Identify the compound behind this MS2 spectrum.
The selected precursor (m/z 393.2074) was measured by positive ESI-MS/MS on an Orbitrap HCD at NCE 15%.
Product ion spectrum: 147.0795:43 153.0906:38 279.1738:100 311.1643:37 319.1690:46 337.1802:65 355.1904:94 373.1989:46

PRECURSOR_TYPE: [M+H]+
Monoisotopic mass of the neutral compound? 392.1999
Identify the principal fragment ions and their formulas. 355.1904 C22H27O4+; 337.1802 C22H25O3+; 319.1690 C22H23O2+; 311.1643 C20H23O3+; 279.1738 C20H23O+; 153.0906 C9H13O2+
State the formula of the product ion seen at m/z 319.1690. C22H23O2+
What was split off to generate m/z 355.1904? FH3O
Empirical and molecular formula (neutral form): C22H29FO5
Name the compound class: Lipids and lipid-like molecules > Steroids and steroid derivatives > Hydroxysteroids
Substructure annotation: ketone; alcohol; steroid-type tetracycle
Structure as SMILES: CC1CC2C3CCC4=CC(=O)C=CC4(C)C3(F)C(O)CC2(C)C1(O)C(=O)CO
